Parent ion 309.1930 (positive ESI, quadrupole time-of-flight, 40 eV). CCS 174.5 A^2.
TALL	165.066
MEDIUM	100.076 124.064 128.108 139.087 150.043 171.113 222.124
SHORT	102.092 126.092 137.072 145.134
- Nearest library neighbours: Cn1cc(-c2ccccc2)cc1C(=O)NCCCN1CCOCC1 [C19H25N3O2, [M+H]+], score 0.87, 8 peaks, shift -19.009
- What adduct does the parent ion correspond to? [M+H]+
- Which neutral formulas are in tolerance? C15H24N4O3 (+2.9 ppm), C14H29ClN2O3 (-3.1 ppm), C13H21FN8 (-5.2 ppm), C10H25ClN8O (+5.6 ppm), C14H28O7 (+7.2 ppm); 14 CHNOPSFCl formulas within 10 ppm
- Predicted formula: C15H24N4O3
- For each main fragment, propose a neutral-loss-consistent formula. 222.124 C11H16N3O2+, 171.113 C8H15N2O2+, 165.066 C8H9N2O2+, 150.043 C7H6N2O2+, 128.108 C7H14NO+
- SMILES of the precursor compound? c1(C)cnc(OC)c(NC(=O)NCCCN2CCOCC2)c1
